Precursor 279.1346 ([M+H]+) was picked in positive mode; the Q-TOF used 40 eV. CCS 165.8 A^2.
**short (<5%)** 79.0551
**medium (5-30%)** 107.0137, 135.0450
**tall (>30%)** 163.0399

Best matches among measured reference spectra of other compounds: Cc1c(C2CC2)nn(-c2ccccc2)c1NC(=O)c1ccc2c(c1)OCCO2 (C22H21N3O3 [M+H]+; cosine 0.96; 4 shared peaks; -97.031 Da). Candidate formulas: C14H18N2O4 (+2.4 ppm), C15H14N6 (-2.4 ppm), C13H23ClO4 (-4.2 ppm), C12H15FN6O (-6.5 ppm), C9H18F4N2O3 (+7.1 ppm); 20 CHNOPSFCl formulas within 10 ppm. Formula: C14H18N2O4. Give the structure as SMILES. O1CCOc2ccc(C(=O)N3CCOC(CN)C3)cc21.
